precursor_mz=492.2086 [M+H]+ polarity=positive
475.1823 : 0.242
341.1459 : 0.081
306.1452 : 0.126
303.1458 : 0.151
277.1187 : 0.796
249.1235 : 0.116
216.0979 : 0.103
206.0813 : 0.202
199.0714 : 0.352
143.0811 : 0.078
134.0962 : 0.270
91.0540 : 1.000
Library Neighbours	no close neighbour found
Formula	C22H29N5O8
Precursor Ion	C22H30N5O8+
Fragments	475.1823 C22H27N4O8+; 277.1187 C14H17N2O4+; 199.0714 C8H11N2O4+; 134.0962 C9H12N+; 91.0540 C7H7+
Smiles	CCOC(=O)C=CC(=O)N(CC(N)=O)NC(=O)C(C)NC(=O)C(C)NC(=O)OCc1ccccc1
Instrument	Orbitrap ID-X
Collision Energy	NCE 15
